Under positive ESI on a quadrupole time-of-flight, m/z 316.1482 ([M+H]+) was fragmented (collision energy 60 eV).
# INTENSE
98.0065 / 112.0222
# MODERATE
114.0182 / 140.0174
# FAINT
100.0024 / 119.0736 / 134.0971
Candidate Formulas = C11H20F3N3O4 (+1.1 ppm), C17H21N3OS (+1.2 ppm), C8H22ClN7O4 (-4.0 ppm), C12H21F4N3S (+5.4 ppm); 34 CHNOPSFCl formulas within 10 ppm
Formula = C17H21N3OS
Precursor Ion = C17H22N3OS+
Smiles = Cc1cccc(N2CCN(C(=O)CCc3nccs3)CC2)c1
